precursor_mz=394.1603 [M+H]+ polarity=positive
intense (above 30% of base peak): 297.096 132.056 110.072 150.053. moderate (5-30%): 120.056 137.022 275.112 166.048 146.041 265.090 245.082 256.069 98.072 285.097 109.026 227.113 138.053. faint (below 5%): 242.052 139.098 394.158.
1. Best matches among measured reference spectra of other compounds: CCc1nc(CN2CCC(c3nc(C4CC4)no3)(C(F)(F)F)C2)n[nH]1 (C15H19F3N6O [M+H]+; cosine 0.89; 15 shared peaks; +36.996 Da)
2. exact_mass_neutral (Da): 393.1525
3. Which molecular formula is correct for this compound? C17H18F3N7O
4. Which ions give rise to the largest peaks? 297.096 C13H12F3N4O+; 285.097 C12H12F3N4O+; 265.090 C12H11F2N4O+; 256.069 C11H9F3N3O+; 139.098 C6H11N4+; 110.072 C5H8N3+; 109.026 C4H4F3+; 98.072 C4H8N3+
5. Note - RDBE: 11
6. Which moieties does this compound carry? tertiary amine, pyridine, pyrrolidine, trifluoromethyl
7. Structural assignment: c1cc(-c2noc(C3(C(F)(F)F)CCN(Cc4n[nH]c(CC)n4)C3)n2)ccn1
8. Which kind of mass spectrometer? Bruker timsTOF Pro 2
9. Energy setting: 40 eV
10. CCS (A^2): 187.7
